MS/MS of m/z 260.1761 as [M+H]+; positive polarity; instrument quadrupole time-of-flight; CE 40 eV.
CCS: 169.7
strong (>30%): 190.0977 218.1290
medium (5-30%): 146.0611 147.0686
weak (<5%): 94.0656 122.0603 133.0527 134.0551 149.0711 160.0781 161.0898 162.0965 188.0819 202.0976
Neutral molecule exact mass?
259.1685
Formula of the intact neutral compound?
C15H21N3O
Anyone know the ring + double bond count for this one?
7
Annotation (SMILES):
CCCOc1cncc(-c2c(C)nn(CC)c2C)c1
Putative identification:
3-(1-ethyl-3,5-dimethyl-1H-pyrazol-4-yl)-5-propoxypyridine
